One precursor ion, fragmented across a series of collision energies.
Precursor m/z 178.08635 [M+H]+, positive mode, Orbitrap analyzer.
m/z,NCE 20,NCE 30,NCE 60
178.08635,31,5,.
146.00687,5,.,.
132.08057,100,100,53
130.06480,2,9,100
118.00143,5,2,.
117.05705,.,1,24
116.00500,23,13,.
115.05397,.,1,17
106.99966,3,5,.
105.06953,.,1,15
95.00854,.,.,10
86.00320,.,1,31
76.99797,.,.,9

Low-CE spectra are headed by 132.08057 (C9H10N+); high-CE spectra are headed by 130.06480 (C9H8N+).
FRAGMENTS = 132.08057 C9H10N+, 130.06480 C9H8N+, 117.05705 C8H7N+, 115.05397 C9H7+, 105.06953 C8H9+
FORMULA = C10H11NO2
CLASS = Tetrahydroisoquinolines
SMILES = O=C(O)C1Cc2ccccc2CN1
